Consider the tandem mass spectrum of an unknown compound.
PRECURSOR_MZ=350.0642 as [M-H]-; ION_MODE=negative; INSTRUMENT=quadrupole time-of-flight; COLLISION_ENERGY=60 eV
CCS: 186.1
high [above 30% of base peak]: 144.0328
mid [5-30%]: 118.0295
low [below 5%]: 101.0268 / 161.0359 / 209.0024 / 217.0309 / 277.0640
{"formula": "C15H17N3O3S2", "smiles": "Cc1nsc(NC(=O)c2ccc(S(=O)(=O)C3CCCC3)cc2)n1"}
